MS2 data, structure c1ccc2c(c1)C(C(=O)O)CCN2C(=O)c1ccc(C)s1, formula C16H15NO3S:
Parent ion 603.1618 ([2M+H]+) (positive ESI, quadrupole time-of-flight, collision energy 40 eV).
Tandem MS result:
picco 125.0026 int. 23.2; picco 125.0068 int. 100.0 = C6H5OS+; picco 132.0797 int. 42.5 = C9H10N+
Collision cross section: 223.7
